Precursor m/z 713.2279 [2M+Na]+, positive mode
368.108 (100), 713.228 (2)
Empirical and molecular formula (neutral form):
C16H18F3NO4
Which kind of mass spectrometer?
Bruker timsTOF Pro 2
CE:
20/40/60 eV combined
Collision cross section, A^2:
250.3
